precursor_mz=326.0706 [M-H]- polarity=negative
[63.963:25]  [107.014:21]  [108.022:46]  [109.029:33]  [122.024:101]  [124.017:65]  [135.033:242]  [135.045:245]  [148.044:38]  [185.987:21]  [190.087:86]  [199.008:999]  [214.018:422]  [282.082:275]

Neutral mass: 327.0777. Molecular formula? C14H17NO6S. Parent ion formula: C14H16NO6S-. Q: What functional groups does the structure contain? carboxylic acid, sulfonamide, benzene ring, piperidine. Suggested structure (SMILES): O=C(O)C1CCN(S(=O)(=O)c2ccc3c(c2)OCCO3)CC1. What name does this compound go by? 1-(2,3-dihydro-1,4-benzodioxine-6-sulfonyl)piperidine-4-carboxylic acid. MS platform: Bruker timsTOF Pro 2. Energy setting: 40 eV. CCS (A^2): 172.4.
